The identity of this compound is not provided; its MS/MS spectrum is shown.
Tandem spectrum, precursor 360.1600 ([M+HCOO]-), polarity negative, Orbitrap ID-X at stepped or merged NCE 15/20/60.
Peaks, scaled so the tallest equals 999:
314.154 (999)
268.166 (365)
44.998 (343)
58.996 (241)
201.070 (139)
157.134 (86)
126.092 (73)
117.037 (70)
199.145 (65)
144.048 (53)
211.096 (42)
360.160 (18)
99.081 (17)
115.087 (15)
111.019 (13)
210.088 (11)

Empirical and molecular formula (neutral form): C14H25N3O3S. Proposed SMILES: CC(=O)NCCCNC(=O)C1CSCN1C(=O)C(C)(C)C.
